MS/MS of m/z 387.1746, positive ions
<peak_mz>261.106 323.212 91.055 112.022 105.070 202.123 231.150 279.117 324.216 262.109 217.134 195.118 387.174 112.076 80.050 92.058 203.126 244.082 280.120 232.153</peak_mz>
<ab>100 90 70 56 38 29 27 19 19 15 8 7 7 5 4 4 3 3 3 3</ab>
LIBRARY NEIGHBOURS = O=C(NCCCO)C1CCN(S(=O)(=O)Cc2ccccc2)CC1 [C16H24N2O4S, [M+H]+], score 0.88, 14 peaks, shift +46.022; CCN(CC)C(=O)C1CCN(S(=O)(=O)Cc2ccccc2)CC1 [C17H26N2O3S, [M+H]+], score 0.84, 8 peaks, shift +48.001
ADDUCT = [M+H]+
CANDIDATE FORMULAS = C21H26N2O3S (+2.4 ppm), C13H31ClN6OS2 (-4.2 ppm), C14H26F3N4O3P (-5.5 ppm); 100 CHNOPSFCl formulas within 10 ppm
FORMULA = C21H26N2O3S
SMILES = Cc1ccc(CNC(=O)C2CCN(S(=O)(=O)Cc3ccccc3)CC2)cc1
INSTRUMENT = Bruker timsTOF Pro 2
COLLISION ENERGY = 20 eV
CCS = 192.8
